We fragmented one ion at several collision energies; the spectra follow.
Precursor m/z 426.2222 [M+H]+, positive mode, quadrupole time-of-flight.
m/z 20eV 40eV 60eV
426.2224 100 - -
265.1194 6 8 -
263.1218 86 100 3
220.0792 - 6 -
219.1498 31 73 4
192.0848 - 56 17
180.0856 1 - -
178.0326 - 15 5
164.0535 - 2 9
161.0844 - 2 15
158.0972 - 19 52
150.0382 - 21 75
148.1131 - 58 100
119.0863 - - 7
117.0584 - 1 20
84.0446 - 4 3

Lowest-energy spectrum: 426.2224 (C24H32N3O2S+) on top. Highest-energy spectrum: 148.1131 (C10H14N+) on top.
FORMULA	C24H31N3O2S
SMILES	Cc1cc(C)c(NC(=O)CN(C)CC(=O)N2CCC(C)Sc3ccccc32)c(C)c1
